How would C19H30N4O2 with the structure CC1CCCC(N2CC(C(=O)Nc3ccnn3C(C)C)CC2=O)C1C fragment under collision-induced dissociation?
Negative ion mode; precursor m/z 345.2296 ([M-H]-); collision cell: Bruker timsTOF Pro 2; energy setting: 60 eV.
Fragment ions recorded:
strong (>30%): 82.042 [C3H4N3-] 108.021 [C4H2N3O-]
medium (5-30%): 109.018 121.041 [C6H5N2O-] 136.051 [C6H6N3O-] 150.067 [C7H8N3O-] 176.085 178.098 [C9H12N3O-] 180.140 [C11H18NO-] 205.086 [C10H11N3O2-] 220.135 [C13H18NO2-]
weak (<5%): 164.046 [C7H6N3O2-]
Ion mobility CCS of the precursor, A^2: 195.9
